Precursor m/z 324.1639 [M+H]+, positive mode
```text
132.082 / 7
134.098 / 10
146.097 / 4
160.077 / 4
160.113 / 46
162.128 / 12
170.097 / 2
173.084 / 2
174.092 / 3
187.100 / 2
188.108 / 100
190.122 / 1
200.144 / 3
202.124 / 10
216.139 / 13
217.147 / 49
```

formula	C17H25NO3S
fragments	217.147 C14H19NO+, 188.108 C12H14NO+, 160.113 C11H14N+
smiles	CCc1cccc2c1N(C(=O)C(C)S(=O)(=O)C(C)C)CCC2
instrument	Bruker timsTOF Pro 2
collision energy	40 eV
